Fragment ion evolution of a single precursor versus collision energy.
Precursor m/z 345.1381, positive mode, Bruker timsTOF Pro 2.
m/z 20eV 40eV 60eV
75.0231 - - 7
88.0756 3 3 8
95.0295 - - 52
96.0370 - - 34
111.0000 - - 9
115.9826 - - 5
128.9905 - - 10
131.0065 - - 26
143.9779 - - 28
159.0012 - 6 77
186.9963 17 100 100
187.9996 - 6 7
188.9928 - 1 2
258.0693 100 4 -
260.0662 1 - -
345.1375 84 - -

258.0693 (C12H14ClFNO2+) dominates at low energy and 186.9963 (C8H5ClFO2+) at high energy.
Adduct: [M+H]+
Fragments: 258.0693 C12H14ClFNO2+, 186.9963 C8H5ClFO2+, 159.0012 C7H5ClFO+, 143.9779 C6H2ClFO+, 131.0065 C6H5ClF+, 128.9905 C6H3ClF+, 96.0370 C6H5F+, 95.0295 C6H4F+
Formula: C16H22ClFN2O3
Smiles: COc1cc(Cl)c(F)c(C(=O)NCC(C)(C)N2CCOCC2)c1
